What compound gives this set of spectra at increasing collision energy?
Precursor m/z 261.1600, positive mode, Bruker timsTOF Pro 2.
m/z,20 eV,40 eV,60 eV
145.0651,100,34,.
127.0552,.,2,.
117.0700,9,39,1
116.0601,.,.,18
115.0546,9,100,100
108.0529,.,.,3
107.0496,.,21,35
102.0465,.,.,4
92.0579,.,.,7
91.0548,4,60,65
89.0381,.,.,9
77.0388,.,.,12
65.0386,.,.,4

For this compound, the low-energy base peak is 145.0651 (C10H9O+) and the high-energy base peak is 115.0546 (C9H7+).
- Precursor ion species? [M+H]+
- Formula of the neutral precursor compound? C15H20N2O2
- Translate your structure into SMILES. C(NC(C)CC(=O)NC)c1ccc(OCC#C)cc1
- What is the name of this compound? N-methyl-3-({[4-(prop-2-yn-1-yloxy)phenyl]methyl}amino)butanamide
